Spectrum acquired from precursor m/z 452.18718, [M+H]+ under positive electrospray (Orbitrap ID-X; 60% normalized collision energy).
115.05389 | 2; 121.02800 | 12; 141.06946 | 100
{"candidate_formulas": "C17H36F2NO4PS2 (+1.7 ppm), C18H30FN3O7S (+2.3 ppm), C12H29ClF2N9O3P (+2.5 ppm), C26H29NO4S (-4.0 ppm); 94 CHNOPSFCl formulas within 5 ppm", "formula": "C26H29NO4S", "fragments": "141.06946 C11H9+; 121.02800 C7H5O2+", "groups": "amide; sulfone; benzene ring", "smiles": "c1cc(CN(C(=O)c2ccc(OCC(C)C)cc2)C2CCS(=O)(=O)C2)c2ccccc2c1"}
